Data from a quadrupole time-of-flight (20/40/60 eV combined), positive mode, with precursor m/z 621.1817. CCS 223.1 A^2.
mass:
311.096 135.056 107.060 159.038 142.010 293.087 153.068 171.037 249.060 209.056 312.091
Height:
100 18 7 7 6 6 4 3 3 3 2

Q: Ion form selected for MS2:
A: [2M+H]+
Q: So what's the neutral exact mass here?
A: 310.0877
Q: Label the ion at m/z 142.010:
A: C6H2F2NO+
Q: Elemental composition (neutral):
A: C13H12F2N4O3
Q: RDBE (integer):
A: 9
Q: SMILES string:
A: O=C(NC1COCC1Oc1cn[nH]c1)c1ncc(F)cc1F
